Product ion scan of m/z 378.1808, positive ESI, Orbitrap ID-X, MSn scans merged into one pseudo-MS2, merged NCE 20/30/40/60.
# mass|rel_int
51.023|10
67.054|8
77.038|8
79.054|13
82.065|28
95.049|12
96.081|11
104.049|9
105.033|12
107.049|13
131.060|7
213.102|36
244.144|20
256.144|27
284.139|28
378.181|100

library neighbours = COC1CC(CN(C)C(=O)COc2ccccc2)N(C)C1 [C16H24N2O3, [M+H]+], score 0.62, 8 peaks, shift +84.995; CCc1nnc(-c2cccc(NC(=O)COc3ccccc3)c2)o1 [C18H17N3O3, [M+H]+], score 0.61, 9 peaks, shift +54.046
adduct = [M+H]+
formula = C22H23N3O3
fragments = 284.139 C16H18N3O2+; 213.102 C13H13N2O+; 82.065 C5H8N+
smiles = O=C(COc1ccccc1)N1CCC(Cc2nnc(-c3ccccc3)o2)CC1
name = 2-PHENOXY-1-{4-[(5-PHENYL-1,3,4-OXADIAZOL-2-YL)METHYL]PIPERIDIN-1-YL}ETHAN-1-ONE
